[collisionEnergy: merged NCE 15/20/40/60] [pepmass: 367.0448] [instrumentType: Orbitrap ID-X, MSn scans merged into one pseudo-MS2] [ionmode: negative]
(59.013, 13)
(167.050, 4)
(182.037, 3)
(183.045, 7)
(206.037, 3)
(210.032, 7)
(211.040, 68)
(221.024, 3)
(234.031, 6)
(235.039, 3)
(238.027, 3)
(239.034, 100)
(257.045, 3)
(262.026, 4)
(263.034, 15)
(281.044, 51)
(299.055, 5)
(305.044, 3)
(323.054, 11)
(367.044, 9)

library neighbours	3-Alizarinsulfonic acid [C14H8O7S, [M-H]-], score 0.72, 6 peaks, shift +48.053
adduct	[M-H]-
candidate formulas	C12H15ClF2N4O3S (-0.2 ppm), C14H21ClO5S2 (+0.5 ppm), C23H10ClFN2 (+1.1 ppm), C19H12O8 (-3.1 ppm), C12H17O11P (+3.3 ppm); 88 CHNOPSFCl formulas within 5 ppm
formula	C19H12O8
precursor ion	C19H11O8-
fragments	323.054 C18H11O6-, 299.055 C16H11O6-, 281.044 C16H9O5-, 263.034 C16H7O4-, 262.026 C16H6O4-, 239.034 C14H7O4-, 234.031 C15H6O3-, 59.013 C2H3O2-
neutral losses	CO2 (carbon dioxide) to 323.054
smiles	CC(=O)Oc1cccc2c1C(=O)c1c(OC(C)=O)cc(C(=O)O)cc1C2=O
name	Diacerein
